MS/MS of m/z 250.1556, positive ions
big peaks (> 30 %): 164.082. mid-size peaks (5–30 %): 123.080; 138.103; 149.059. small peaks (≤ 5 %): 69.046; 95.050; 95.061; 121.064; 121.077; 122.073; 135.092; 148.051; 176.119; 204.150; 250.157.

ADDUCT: [M+H]+
CANDIDATE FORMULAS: C10H20FN3O3 (-2.2 ppm), C13H19N3O2 (+2.4 ppm), C12H24ClNO2 (-4.9 ppm), C8H20ClN7 (+5.8 ppm); 5 CHNOPSFCl formulas within 10 ppm
FORMULA: C13H19N3O2
PRECURSOR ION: C13H20N3O2+
SMILES: CC(C)c1nccc(NC2CCCC2C(=O)O)n1
INSTRUMENT: Bruker timsTOF Pro 2
COLLISION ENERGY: 40 eV
CCS: 161.8
